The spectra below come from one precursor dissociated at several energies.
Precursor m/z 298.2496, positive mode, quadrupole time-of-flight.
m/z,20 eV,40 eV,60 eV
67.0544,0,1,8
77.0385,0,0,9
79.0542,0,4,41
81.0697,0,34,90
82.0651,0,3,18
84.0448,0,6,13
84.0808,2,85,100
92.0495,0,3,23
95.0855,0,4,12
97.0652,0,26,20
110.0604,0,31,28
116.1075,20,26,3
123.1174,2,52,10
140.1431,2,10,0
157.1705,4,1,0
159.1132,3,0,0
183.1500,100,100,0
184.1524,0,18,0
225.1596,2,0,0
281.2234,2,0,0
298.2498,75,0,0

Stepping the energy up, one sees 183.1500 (C10H19N2O+) lose its lead to 84.0808 (C5H10N+).
{"adduct": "[M+H]+", "fragments": "183.1500 C10H19N2O+; 123.1174 C9H15+; 116.1075 C6H14NO+; 110.0604 C6H8NO+; 97.0652 C6H9O+; 95.0855 C7H11+; 92.0495 C6H6N+; 84.0808 C5H10N+", "formula": "C16H31N3O2", "smiles": "CC1(C)CC(NC(=O)NCCC2CCCO2)CC(C)(C)N1"}
